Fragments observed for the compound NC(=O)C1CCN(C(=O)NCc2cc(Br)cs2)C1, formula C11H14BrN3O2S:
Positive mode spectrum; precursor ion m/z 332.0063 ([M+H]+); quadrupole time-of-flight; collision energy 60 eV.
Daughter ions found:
68.0500 [3%] [C4H6N+];
68.9798 [7%];
69.9874 [7%];
70.0645 [12%] [C4H8N+];
70.9960 [3%];
94.9953 [9%] [C5H3S+];
96.0033 [85%] [C5H4S+];
96.0447 [6%] [C5H6NO+];
98.0607 [21%] [C5H8NO+];
130.9469 [2%];
174.9215 [100%] [C5H4BrS+]
CCS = 165.8
